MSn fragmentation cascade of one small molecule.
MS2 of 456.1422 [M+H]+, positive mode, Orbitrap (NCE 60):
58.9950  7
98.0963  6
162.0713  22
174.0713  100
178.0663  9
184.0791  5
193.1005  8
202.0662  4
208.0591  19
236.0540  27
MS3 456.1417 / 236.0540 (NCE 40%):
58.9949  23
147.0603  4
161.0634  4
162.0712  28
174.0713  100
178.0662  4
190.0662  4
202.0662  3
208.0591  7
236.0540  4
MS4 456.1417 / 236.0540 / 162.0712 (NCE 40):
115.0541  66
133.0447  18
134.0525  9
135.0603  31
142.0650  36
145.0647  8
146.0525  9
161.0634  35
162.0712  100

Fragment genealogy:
C20H27FN3O4S2+, minus C8H16N2O3S gives C12H11FNOS+, minus C2H2OS gives C10H9FN+
formula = C20H26FN3O4S2
smiles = c1cc(C23CCC(=O)N2C(C(=O)N2CCCCC2CNS(C)(=O)=O)CS3)ccc1F
